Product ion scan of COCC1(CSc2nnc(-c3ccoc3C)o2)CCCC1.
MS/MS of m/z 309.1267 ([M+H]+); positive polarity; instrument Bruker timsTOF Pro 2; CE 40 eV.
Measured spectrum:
>30% at m/z 95.0867	113.0066.
5-30% at m/z 149.0352	183.0231	93.0711	140.0172	107.0373	96.0454.
<5% at m/z 109.0293	67.0557	85.0121	91.0555.
Ion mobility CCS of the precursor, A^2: 170.8
